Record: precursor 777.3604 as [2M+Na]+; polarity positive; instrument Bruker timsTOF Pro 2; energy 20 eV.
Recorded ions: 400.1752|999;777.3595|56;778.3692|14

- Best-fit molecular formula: C21H23N5O2
- Formula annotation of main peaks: 400.1752 C21H23N5NaO2+
